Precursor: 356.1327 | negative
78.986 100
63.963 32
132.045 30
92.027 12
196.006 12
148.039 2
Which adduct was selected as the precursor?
[M-H]-
Formula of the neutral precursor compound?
C20H23NO3S
Formula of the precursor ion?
C20H22NO3S-
Exercise: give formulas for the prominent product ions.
196.006 C8H6NO3S-, 132.045 C8H6NO-, 78.986 CH3O2S-, 63.963 O2S-
Candidate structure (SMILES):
CS(=O)(=O)c1cccc(C(=O)NCC2(c3ccccc3)CCCC2)c1
Instrument:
Bruker timsTOF Pro 2
Collision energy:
60 eV
Collision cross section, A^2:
190.9
